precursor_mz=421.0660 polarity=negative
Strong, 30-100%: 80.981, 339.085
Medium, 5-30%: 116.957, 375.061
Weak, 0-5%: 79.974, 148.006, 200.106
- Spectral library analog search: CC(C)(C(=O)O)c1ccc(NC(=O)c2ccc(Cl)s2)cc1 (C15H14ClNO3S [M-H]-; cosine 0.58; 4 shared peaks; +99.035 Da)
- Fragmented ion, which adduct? [M+HCOO]-
- What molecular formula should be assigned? C15H21ClN2O3S2
- Note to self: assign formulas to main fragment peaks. 375.061 C15H20ClN2O3S2-, 339.085 C15H19N2O3S2-, 116.957 C4H2ClS-, 80.981 C4HS-
- Neutral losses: CH2O2 (formic acid from the adduct) to 375.061
- Molecular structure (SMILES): CN(CC(=O)NCCC1=CCCCC1)S(=O)(=O)c1ccc(Cl)s1
- Instrument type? Bruker timsTOF Pro 2
- CE: stepped 20/40/60 eV
- CCS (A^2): 192.7
